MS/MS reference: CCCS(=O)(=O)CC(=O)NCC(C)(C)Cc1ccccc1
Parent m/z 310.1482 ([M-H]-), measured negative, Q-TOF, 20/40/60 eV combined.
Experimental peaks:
63.963 23 O2S-
78.986 100 CH3O2S-
121.033 76 C4H9O2S-
204.140 8 C13H18NO-
310.149 100 C16H24NO3S-
CCS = 177.6
